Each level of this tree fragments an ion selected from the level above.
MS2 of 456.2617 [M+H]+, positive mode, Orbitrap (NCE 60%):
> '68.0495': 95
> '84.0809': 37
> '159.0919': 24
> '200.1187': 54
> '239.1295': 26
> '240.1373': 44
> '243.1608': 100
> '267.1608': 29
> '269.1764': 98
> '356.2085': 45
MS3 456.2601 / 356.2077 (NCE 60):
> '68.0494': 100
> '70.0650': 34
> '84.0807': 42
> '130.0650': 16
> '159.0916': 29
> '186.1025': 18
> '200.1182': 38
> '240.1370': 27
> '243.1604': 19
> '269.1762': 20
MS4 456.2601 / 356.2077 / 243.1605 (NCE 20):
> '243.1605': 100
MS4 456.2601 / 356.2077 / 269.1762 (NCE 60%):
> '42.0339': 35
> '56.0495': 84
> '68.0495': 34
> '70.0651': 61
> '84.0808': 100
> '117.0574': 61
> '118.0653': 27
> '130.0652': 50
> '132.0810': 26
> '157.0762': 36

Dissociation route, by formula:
C24H34N5O4+, minus C5H8O2 gives C19H26N5O2+, minus C5H7NO2 gives C14H19N4+
C24H34N5O4+, minus C5H8O2 gives C19H26N5O2+, minus C3H5NO2 gives C16H21N4+
- Formula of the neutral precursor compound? C24H33N5O4
- Give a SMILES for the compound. Cc1cc(N2CCN(C3CC(C(=O)O)N(C(=O)OC(C)(C)C)C3)CC2)n(-c2ccccc2)n1
